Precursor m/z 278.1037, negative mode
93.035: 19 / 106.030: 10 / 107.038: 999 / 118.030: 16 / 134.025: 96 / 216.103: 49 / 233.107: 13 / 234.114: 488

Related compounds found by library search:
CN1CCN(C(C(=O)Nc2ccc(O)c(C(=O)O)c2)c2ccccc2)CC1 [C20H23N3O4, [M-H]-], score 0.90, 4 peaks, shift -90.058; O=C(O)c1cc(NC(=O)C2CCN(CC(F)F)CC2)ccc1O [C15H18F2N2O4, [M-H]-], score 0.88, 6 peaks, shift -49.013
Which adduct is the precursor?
[M-H]-
How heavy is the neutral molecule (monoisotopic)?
279.1107
Which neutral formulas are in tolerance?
C14H17NO5 (+1.1 ppm), C12H19F2NO2S (+1.9 ppm), C7H15ClFN9 (-4.7 ppm); 17 CHNOPSFCl formulas within 10 ppm
What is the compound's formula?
C14H17NO5
Write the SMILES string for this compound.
O=C(CCC1CCCO1)Nc1ccc(O)c(C(=O)O)c1
Instrument:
Bruker timsTOF Pro 2
Which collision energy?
40 eV
CCS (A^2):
164.2
